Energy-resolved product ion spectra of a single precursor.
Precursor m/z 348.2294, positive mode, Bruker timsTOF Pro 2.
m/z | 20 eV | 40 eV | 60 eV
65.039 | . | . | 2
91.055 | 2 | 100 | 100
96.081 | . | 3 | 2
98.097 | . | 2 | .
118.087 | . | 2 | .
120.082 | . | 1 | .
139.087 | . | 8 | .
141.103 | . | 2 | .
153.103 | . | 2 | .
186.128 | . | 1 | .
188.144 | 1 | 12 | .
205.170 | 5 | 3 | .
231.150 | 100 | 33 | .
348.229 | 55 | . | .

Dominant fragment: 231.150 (C14H19N2O+) at low energy, 91.055 (C7H7+) at high energy.
{"adduct": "[M+H]+", "formula": "C19H29N3O3", "smiles": "c1(CN2CCC(C(C)NC(=O)NCC3(CO)COC3)C2)ccccc1"}
